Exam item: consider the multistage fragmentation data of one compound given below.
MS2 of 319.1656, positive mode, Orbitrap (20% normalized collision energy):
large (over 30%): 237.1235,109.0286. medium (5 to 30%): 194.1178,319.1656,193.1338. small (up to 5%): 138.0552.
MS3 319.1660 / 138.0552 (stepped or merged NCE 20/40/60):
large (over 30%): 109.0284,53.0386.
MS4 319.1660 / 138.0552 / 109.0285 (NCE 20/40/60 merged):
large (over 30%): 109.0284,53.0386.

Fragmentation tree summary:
C17H23N2O4+, minus C10H15NO2 gives C7H8NO2+, minus CH3N gives C6H5O2+
Q: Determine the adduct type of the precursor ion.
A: [M+H]+
Q: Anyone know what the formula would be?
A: C17H22N2O4
Q: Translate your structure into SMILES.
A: Cc1ccc(C(=O)NCC(C)(C)CNC(=O)c2ccc(C)o2)o1
